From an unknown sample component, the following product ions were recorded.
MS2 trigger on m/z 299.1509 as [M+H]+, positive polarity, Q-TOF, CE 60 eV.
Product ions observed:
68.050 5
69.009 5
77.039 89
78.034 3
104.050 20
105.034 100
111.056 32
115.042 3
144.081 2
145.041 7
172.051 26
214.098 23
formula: C16H18N4O2
groups: amide, aniline nitrogen, benzene ring, pyrrolidine
smiles: O=C(NC1CC1)C1CCCN1c1noc(-c2ccccc2)n1
